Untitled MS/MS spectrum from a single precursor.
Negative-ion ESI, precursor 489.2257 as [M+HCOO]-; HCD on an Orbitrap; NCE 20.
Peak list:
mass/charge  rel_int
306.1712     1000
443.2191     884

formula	C25H28N6O2
rdbe	15
groups	amide; benzene ring; pyridine; piperidine
smiles	c12ncccc1NC1(CCCN(C(=O)Cc3c(C)noc3C)C1)C(NCc1ccccc1)=N2
